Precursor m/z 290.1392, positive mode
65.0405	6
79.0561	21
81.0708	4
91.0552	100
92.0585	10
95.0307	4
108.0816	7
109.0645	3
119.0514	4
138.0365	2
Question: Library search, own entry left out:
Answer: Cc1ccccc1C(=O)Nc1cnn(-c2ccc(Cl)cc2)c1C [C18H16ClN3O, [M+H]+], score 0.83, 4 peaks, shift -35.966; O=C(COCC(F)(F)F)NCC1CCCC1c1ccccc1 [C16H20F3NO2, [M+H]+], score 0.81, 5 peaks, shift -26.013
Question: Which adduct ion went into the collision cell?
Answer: [M+H]+
Question: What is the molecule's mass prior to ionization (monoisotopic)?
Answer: 289.1314
Question: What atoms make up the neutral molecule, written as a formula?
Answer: C16H19NO4
Question: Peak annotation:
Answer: 108.0816 C7H10N+, 91.0552 C7H7+, 79.0561 C6H7+
Question: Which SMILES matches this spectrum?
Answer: O=C(O)C1CCCCC1C(=O)NC1COc2ccccc21
Question: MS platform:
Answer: Bruker timsTOF Pro 2
Question: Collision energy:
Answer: 60 eV
Question: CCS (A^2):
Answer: 240.2
